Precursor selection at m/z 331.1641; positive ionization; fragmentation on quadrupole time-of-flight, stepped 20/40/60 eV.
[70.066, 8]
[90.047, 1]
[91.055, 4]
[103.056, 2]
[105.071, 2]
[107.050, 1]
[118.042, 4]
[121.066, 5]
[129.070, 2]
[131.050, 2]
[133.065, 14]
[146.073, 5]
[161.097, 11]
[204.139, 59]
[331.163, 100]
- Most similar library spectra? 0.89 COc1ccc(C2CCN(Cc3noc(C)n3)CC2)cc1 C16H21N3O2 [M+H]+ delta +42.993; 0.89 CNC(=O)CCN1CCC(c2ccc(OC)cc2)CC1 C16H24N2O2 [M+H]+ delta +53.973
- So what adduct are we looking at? [M+H]+
- Exact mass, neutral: 330.1555
- Candidate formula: C16H21F3N2O2
- What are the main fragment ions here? 204.139 C13H18NO+; 161.097 C11H13O+; 146.073 C10H10O+; 70.066 C4H8N+
- Suggested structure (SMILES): COc1cccc(C2CCN(CC(=O)NCC(F)(F)F)CC2)c1
